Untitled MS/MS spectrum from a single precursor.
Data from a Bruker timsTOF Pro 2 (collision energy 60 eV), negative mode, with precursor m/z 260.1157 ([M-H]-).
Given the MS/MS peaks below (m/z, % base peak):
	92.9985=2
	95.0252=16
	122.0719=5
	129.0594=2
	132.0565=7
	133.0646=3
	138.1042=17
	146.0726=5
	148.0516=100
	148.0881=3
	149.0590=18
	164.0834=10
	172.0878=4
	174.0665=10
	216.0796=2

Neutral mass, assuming [M-H]-: 260.1157 + 1.0073 = 261.1230 Da.
11 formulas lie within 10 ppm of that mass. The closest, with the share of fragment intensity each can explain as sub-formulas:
C12H15N5O2 +1.5 ppm, 100%
C7H18F3N5S -2.0 ppm, 59%
C7H16ClN9 +4.8 ppm, 79%
C12H15N5O2 explains the most fragment signal, so it is taken as the formula (+1.5 ppm, 8 rings plus double bonds).
Interpretation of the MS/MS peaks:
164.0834 C8H10N3O-, loss of C4H4N2O
148.0516 C7H6N3O-, loss of C5H8N2O
138.1042 C7H12N3-, loss of C5H2N2O2
132.0565 C7H6N3-, loss of C5H8N2O2
95.0252 C4H3N2O-, loss of C8H11N3O
Give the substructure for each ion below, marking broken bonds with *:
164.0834 *C(=O)Nc1cc(C(C)(C)C)n[nH]1
138.1042 *Nc1cc(C(C)(C)C)n[nH]1
95.0252 *c1ccc(=O)[nH]n1
Output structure CC(C)(C)c1cc(NC(=O)c2ccc(=O)[nH]n2)[nH]n1, formula C12H15N5O2.
